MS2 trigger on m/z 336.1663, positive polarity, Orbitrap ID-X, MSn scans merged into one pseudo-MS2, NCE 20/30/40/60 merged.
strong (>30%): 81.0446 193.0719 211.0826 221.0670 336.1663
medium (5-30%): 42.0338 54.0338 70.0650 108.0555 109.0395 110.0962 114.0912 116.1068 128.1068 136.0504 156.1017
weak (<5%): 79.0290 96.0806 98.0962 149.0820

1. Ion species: [M+H]+
2. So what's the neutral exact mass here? 335.1594
3. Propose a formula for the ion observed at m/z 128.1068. C7H14NO+
4. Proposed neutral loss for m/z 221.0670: C6H13NO
5. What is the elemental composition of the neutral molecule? C15H21N5O4
6. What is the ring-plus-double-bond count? 8
7. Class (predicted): Imidazopyrimidines
8. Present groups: amide, morpholine, imidazole, pyrimidine
9. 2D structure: C1(C)CN(C(=O)Cn2cnc3c2c(=O)n(C)c(=O)n3C)CC(C)O1
